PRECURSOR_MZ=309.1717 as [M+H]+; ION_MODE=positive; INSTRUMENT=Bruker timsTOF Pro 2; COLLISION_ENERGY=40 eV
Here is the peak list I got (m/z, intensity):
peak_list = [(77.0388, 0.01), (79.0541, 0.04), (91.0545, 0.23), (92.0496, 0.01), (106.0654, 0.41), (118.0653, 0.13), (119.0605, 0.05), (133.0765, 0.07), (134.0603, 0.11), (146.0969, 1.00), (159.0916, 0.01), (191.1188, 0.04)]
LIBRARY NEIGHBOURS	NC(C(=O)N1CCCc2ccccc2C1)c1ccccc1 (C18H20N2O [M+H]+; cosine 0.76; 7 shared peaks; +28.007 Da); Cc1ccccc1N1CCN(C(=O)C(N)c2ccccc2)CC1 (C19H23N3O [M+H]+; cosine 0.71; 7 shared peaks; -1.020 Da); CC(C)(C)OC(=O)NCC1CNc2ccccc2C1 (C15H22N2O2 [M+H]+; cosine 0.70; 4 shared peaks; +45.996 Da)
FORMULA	C18H20N4O
SMILES	NC(=O)C(NCCCn1cnc2ccccc21)c1ccccc1
